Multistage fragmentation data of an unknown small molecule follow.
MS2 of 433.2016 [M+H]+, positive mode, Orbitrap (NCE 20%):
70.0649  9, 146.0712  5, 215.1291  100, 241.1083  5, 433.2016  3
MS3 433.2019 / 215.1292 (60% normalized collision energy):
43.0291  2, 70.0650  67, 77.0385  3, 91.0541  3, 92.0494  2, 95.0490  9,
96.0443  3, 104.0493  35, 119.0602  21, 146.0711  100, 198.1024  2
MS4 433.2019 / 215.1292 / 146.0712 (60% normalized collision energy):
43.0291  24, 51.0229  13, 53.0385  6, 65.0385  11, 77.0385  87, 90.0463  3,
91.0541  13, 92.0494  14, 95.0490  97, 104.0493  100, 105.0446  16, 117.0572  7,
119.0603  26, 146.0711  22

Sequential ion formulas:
C20H29N6O3S+, minus C8H14N2O3S gives C12H15N4+, minus C4H7N gives C8H8N3+
FORMULA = C20H28N6O3S
SMILES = CCS(=O)(=O)N1CCC(NC(=O)N2CCCC2c2nc(-c3ccccc3)n[nH]2)CC1
